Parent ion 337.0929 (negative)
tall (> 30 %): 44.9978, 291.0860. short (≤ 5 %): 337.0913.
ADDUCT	[M+HCOO]-
NEUTRAL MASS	292.0947
FORMULA	C15H16O6
PRECURSOR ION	C16H17O8-
NEUTRAL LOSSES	CH2O2 (formic acid from the adduct) to 291.0860
CLASS	Benzopyrans / 2-benzopyrans
NP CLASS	Shikimates and Phenylpropanoids > Coumarins > Isocoumarins
SMILES	c1(O)cc(OC)cc2c1C(=O)OC1(C)CC(O)C(O)C=C21
NAME	Altenuene
MAIN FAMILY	Pleosporaceae
INSTRUMENT	Orbitrap ID-X
COLLISION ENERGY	NCE 15%
